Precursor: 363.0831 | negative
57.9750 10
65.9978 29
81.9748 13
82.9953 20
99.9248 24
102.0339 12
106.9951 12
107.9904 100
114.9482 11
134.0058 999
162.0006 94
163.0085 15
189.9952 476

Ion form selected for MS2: [M-H]-
Which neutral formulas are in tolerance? C19H21ClO3S (+1.1 ppm), C12H27Cl2N2O2PS (-1.1 ppm), C17H20N2O3S2 (-3.2 ppm); 69 CHNOPSFCl formulas within 5 ppm
Based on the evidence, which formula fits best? C17H20N2O3S2
Formula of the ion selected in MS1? C17H19N2O3S2-
For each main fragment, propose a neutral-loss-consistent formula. 189.9952 C9H4NO2S-; 162.0006 C8H4NOS-; 134.0058 C7H4NS-
Detected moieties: ester; furan; thiophene
Give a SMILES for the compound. CCOC(=O)c1c(-c2ccco2)csc1NC(=S)NC1CCCC1
MS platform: Orbitrap ID-X
Which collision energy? 60% (normalized)
